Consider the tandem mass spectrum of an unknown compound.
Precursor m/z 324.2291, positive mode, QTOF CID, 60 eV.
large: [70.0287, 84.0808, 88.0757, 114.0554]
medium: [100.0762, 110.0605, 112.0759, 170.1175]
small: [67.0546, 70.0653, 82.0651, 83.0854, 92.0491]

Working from [M+H]+: M = 324.2291 - 1.0073 = 323.2218 Da.
15 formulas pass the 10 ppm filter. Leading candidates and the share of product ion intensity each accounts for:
C17H29N3O3 +2.9 ppm, 99%
C11H30N7O2P +6.1 ppm, 97%
C10H26FN9O2 +7.7 ppm, 98%
C12H27F2N7O -8.3 ppm, 78%
Candidate C17H29N3O3 preferred (+2.9 ppm, RDBE 5); candidates such as C10H26FN9O2 achieve the same coverage only with more heteroatom kinds.
Can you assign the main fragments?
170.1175 C9H16NO2+, loss of C8H14N2O
114.0554 C5H8NO2+, loss of C12H22N2O
112.0759 C6H10NO+, loss of C11H20N2O2
110.0605 C6H8NO+, loss of C11H22N2O2
100.0762 C5H10NO+, loss of C12H20N2O2; methylene-morpholinium
88.0757 C4H10NO+, loss of C13H20N2O2
84.0808 C5H10N+, loss of C12H20N2O3; tetrahydropyridinium (piperidine type)
70.0287 C3H4NO+, loss of C14H26N2O2
67.0546 C5H7+, loss of C12H23N3O3
Product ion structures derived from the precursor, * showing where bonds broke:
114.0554 *C(=O)N1CCOCC1
88.0757 *N1CCOCC1
84.0808 *C1CCCN(*)C1
67.0546 *C1CCCC1
Annotation: O=C(NCC1CCCC1)N1CCCC(C(=O)N2CCOCC2)C1, C17H29N3O3
